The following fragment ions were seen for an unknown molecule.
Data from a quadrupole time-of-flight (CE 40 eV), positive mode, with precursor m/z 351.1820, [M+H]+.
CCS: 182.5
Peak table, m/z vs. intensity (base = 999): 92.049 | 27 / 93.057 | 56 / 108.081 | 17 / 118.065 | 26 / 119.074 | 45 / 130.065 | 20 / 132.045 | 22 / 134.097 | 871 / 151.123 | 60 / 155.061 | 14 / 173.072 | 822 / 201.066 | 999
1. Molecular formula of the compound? C20H22N4O2
2. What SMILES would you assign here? N(C(=O)CCc1nc2ccccc2c(=O)[nH]1)C(c1ccccn1)C(C)C
